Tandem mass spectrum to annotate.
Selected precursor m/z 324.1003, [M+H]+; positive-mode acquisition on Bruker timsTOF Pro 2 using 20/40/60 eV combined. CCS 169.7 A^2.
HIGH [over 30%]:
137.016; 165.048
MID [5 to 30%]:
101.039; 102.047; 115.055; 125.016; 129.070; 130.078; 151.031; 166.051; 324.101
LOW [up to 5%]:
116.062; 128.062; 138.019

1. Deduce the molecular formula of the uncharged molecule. C16H18ClNO4
2. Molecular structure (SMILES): O=C(O)C1CN(C(=O)C2(c3ccc(Cl)cc3)CCC2)CCO1
3. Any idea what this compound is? 4-[1-(4-chlorophenyl)cyclobutanecarbonyl]morpholine-2-carboxylic acid
